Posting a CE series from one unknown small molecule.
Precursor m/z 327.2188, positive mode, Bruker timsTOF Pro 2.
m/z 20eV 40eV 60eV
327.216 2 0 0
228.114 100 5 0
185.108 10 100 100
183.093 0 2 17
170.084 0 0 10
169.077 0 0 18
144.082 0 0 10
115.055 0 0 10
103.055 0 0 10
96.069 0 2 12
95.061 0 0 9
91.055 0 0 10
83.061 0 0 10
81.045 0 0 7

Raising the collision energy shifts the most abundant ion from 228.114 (C13H14N3O+) to 185.108 (C12H13N2+).
Ionization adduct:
[M+H]+
Fragmentation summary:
228.114 C13H14N3O+; 185.108 C12H13N2+; 183.093 C12H11N2+; 170.084 C11H10N2+; 169.077 C11H9N2+; 96.069 C5H8N2+; 91.055 C7H7+; 83.061 C4H7N2+
Which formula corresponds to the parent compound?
C19H26N4O
Structure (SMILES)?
CN(CC1CCC1)C(=O)NC(Cc1nccn1C)c1ccccc1
Known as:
3-(cyclobutylmethyl)-3-methyl-1-[2-(1-methyl-1H-imidazol-2-yl)-1-phenylethyl]urea
